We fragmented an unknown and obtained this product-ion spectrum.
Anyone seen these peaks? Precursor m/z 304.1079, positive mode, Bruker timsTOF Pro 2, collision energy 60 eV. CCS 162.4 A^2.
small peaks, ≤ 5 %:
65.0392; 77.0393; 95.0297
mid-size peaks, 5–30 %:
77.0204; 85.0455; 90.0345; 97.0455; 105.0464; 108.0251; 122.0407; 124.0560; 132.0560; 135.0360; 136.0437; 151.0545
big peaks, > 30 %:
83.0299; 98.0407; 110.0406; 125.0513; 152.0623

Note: [M+H]+ assumed; M = 304.1079 - 1.0073 = 303.1006 Da.
Neutral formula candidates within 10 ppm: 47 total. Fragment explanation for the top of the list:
C8H11F2N9O2 +0.8 ppm, 100%
C13H13F4N3O +3.8 ppm, 99%
C16H12F3N3 +7.6 ppm, 100%
No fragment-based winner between C13H13F4N3O and C16H12F3N3; C13H13F4N3O is assigned (+3.8 ppm, RDBE 7).
Interpreting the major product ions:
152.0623 C7H7FN3+, loss of C6H7F3O
132.0560 C7H6N3+, loss of C6H8F4O
85.0455 C5H6F+, loss of C8H8F3N3O
77.0204 C3H3F2+, loss of C10H11F2N3O
Substructures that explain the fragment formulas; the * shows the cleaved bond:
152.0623 *Nc1n[nH]c2cc(F)ccc12
132.0560 *Nc1n[nH]c2cc(*)ccc12
It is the C13H13F4N3O compound drawn as c1(F)ccc2c(NC(=O)CC(C)(C)C(F)(F)F)n[nH]c2c1.
